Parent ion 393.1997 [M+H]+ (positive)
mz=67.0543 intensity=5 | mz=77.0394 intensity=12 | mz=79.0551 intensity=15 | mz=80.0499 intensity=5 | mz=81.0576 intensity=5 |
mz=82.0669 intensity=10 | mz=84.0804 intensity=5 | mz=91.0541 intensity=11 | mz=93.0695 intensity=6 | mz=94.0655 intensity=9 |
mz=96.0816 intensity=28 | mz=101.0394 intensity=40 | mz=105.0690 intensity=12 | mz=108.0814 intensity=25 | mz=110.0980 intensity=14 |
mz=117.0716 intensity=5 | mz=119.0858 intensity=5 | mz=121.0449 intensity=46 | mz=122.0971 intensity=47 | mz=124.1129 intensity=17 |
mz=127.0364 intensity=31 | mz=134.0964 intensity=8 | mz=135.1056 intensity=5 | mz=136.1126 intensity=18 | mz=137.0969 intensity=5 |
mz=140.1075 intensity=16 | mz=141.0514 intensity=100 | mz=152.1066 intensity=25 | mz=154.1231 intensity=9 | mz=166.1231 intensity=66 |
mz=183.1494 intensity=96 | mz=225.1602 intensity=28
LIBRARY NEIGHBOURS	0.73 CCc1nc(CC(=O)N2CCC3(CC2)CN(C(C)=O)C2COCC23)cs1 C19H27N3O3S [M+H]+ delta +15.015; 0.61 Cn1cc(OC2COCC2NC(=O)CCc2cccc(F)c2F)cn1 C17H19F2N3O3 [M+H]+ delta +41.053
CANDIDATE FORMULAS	C16H24N8O4 (+0.9 ppm), C14H32ClF2N4O2P (+1.2 ppm), C21H26F2N2O3 (+3.2 ppm), C23H33ClOS (-4.2 ppm), C16H26F6N2O2 (+6.6 ppm); 83 CHNOPSFCl formulas within 10 ppm
FORMULA	C21H26F2N2O3
FRAGMENTS	183.1494 C10H19N2O+; 166.1231 C10H16NO+; 141.0514 C8H7F2+
SMILES	CC(=O)N1CC2(CCN(C(=O)CCc3cc(F)ccc3F)CC2)C2COCC21
INSTRUMENT	Bruker timsTOF Pro 2
COLLISION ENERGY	60 eV
CCS	182.7
